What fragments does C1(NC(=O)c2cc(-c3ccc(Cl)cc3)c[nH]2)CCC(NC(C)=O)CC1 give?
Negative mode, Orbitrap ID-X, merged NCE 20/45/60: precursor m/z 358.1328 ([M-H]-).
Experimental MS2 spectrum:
358.132=100
176.026=63
41.998=14
219.032=7
58.029=3
